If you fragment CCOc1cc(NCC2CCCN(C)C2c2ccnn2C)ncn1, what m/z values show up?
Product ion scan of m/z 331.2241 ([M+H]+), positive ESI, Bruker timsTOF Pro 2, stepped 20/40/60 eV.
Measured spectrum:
Major, over 30%: 110.0969 [C7H12N+],124.0511 [C5H6N3O+],149.1079 [C9H13N2+],152.0824 [C7H10N3O+],180.1499 [C10H18N3+],331.2246 [C17H27N6O+]. Moderate, 5 to 30%: 83.0604 [C4H7N2+],95.0607 [C5H7N2+],135.0919 [C8H11N2+],161.1083 [C10H13N2+],192.1500 [C11H18N3+],300.1820 [C16H22N5O+].
